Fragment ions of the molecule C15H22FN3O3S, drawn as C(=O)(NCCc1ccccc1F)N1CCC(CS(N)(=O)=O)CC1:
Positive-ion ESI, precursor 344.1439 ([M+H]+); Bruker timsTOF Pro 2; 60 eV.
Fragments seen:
x = np.array([170.963, 162.059, 123.061, 103.056, 98.097, 90.047, 84.082, 82.067, 81.071, 79.056, 77.039, 70.066])
I = np.array([45, 33, 137, 354, 999, 27, 30, 85, 130, 174, 116, 26])
annotation = ["", "C6H12NO2S+", "C8H8F+", "", "C6H12N+", "", "C5H10N+", "C5H8N+", "C6H9+", "", "", "C4H8N+"]
Collision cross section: 173.3
